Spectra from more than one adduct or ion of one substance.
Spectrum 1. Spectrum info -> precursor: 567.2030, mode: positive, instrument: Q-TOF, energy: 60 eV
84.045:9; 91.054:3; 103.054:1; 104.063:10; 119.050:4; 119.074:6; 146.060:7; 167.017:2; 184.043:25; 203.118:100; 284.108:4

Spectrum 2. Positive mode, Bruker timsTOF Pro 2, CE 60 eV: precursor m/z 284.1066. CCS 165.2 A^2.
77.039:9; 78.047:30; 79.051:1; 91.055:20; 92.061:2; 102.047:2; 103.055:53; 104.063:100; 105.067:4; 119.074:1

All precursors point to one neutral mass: 283.0979 from 567.2030 as [2M+H]+; 283.0993 from 284.1066 as [M+H]+.
Deduce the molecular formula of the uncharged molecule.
C12H17N3O3S
Which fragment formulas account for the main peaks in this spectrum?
from the [M+H]+ precursor, 104.063 C8H8+; 103.055 C8H7+; 91.055 C7H7+; 78.047 C6H6+; 77.039 C6H5+
Can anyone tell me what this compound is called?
N-{[4-(sulfamoylmethyl)phenyl]methyl}azetidine-1-carboxamide
In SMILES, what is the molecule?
c1(CNC(=O)N2CCC2)ccc(CS(N)(=O)=O)cc1
